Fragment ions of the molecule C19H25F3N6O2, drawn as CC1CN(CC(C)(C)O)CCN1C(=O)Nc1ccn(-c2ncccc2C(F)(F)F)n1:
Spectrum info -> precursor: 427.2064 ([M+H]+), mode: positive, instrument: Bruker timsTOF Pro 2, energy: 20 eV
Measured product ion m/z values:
mass, Rel. Int., label
155.155, 3.6, C9H19N2+
173.166, 100.0, C9H21N2O+
235.044, 2.2, 
255.049, 37.8, C10H6F3N4O+
427.208, 2.9, C19H26F3N6O2+
Collision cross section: 195.1
